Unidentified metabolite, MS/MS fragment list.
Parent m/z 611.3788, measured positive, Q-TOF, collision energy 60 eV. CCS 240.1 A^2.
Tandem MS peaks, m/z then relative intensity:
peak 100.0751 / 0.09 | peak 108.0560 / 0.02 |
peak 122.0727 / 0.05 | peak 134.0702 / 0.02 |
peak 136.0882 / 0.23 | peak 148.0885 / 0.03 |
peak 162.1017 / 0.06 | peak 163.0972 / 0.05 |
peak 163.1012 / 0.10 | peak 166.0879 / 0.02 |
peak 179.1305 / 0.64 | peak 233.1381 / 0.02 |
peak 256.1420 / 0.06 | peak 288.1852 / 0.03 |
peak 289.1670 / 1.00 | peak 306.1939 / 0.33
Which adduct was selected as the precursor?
[2M+H]+
Neutral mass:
305.1852
Give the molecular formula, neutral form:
C15H23N5O2
Compute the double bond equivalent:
7
Deduced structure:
NCC1CCC(C(=O)N2CCCN(c3ncccn3)CC2)O1
